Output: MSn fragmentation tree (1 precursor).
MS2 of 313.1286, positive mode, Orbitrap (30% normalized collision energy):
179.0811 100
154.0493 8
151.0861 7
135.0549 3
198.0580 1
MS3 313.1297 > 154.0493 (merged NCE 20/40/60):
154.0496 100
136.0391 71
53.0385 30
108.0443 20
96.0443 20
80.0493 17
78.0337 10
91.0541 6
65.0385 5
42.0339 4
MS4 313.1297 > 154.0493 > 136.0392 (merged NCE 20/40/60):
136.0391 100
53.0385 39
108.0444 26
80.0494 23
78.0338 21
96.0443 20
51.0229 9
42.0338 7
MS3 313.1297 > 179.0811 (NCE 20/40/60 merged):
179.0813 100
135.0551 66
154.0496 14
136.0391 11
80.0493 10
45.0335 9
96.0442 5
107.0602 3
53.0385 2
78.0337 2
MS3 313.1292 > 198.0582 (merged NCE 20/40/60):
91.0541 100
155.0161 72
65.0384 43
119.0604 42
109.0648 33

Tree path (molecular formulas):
C16H17N4O3+ -(C7H6N2O)-> C9H11N2O2+
{"adduct": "[M+H]+", "formula": "C16H16N4O3", "smiles": "c1(-c2ccco2)cnn(CCNC(=O)c2cccn(C)c2=O)c1"}
